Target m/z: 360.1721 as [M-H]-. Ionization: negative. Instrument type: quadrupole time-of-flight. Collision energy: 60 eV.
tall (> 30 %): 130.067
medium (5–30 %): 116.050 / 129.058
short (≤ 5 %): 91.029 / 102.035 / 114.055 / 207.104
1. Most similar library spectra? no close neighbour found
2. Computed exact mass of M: 361.1790
3. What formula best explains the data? C22H23N3O2
4. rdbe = 13
5. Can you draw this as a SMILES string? OC(=O)C1CCN(Cc2cn(-c3ccccc3)nc2-c2ccccc2C)C1
6. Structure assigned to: 1-{[3-(2-methylphenyl)-1-phenyl-1H-pyrazol-4-yl]methyl}pyrrolidine-3-carboxylic acid
